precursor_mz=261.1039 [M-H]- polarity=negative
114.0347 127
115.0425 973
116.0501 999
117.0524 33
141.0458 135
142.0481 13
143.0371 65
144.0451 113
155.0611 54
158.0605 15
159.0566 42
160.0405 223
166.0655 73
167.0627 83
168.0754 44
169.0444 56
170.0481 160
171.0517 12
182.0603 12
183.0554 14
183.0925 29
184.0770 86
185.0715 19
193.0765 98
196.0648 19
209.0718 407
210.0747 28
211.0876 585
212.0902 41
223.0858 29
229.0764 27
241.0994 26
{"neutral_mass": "262.1118", "candidate_formulas": "C14H15FN2O2 (-2.2 ppm), C7H12F2N8O (+3.7 ppm), C12H14F4N2 (+7.1 ppm); 18 CHNOPSFCl formulas within 10 ppm", "formula": "C14H15FN2O2", "precursor_ion": "C14H14FN2O2-", "fragments": "211.0876 C13H11N2O-; 116.0501 C8H6N-; 115.0425 C8H5N-", "rdbe": "8", "name": "[(2S,4S)-4-fluoro-1-(1H-indole-6-carbonyl)pyrrolidin-2-yl]methanol", "smiles": "O=C(c1ccc2cc[nH]c2c1)N1CC(F)CC1CO", "instrument": "Bruker timsTOF Pro 2", "collision_energy": "40 eV", "ccs": "160.8"}
